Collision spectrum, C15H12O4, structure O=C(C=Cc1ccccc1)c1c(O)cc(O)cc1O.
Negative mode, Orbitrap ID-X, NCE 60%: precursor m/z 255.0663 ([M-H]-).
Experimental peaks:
41.0028;0.30
63.0234;0.20
65.0027;1.00
68.9976;0.20
83.0132;0.42
107.0132;0.75
141.0703;0.12
145.0652;0.28
151.0029;0.49
169.0651;0.13
171.0443;0.78
172.0522;0.10
